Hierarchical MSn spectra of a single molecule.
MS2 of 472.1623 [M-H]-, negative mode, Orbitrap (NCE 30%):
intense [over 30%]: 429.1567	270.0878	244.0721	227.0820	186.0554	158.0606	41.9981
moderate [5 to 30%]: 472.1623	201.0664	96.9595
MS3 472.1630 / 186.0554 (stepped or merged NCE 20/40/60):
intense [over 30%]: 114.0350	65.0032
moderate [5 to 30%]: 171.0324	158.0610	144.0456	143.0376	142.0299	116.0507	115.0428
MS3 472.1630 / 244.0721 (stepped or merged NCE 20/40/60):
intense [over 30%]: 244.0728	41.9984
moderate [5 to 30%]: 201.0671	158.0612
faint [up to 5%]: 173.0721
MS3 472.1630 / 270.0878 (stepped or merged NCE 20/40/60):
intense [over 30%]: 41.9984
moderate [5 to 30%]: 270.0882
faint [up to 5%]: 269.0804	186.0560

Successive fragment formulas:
C25H22N5O5-, minus C14H14N4O3 gives C11H8NO2-
C25H22N5O5-, minus C13H12N2O2 gives C12H10N3O3-
C25H22N5O5-, minus C11H10N2O2 gives C14H12N3O3-
1. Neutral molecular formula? C25H23N5O5
2. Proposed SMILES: c1c(-c2cc(C)oc2C)nc2onc(C)c2c1C(=O)NCc1cccc(C2(C)NC(=O)NC2=O)c1
